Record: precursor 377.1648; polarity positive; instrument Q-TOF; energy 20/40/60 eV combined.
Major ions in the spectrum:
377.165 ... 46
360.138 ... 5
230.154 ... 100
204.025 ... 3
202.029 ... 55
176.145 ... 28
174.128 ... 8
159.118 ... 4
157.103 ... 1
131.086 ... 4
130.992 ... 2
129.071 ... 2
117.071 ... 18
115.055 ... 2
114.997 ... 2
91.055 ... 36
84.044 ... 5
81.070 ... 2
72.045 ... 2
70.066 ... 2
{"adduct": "[M+H]+", "formula": "C18H24N4O3S", "smiles": "NS(=O)(=O)c1cnn(CCC(=O)N2CCCC2CCc2ccccc2)c1"}
